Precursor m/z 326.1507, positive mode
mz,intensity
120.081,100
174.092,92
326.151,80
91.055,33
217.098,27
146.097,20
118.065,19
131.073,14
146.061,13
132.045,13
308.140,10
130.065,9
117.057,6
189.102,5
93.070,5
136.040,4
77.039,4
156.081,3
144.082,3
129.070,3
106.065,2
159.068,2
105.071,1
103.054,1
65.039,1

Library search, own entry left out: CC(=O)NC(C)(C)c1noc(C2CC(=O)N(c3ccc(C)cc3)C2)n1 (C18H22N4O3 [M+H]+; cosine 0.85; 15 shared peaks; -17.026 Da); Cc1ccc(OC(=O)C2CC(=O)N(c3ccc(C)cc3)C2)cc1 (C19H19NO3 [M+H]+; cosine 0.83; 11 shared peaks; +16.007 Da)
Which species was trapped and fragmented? [M+H]+
Candidate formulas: C18H19N3O3 (+2.4 ppm), C16H21F2N3S (+3.1 ppm), C15H23ClF3NO (+4.3 ppm), C9H24N7O2PS (-4.8 ppm); 39 CHNOPSFCl formulas within 10 ppm
Which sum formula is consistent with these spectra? C18H19N3O3
Annotated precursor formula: C18H20N3O3+
Fragmentation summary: 217.098 C12H13N2O2+, 174.092 C11H12NO+, 146.097 C10H12N+, 146.061 C9H8NO+, 131.073 C9H9N+, 120.081 C8H10N+, 118.065 C8H8N+, 91.055 C7H7+
Substructures: amide; lactam; benzene ring
Structure, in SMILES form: c1cc(N2CCC(NC(=O)c3cc(C4CC4)on3)C2=O)ccc1C
Instrument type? Bruker timsTOF Pro 2
Collision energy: stepped 20/40/60 eV
CCS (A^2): 182.8
